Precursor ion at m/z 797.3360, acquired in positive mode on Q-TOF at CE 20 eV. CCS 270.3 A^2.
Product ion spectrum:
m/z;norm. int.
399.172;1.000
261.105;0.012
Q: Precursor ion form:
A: [2M+H]+
Q: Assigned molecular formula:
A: C22H23FN2O4
Q: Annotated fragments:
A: 399.172 C22H24FN2O4+
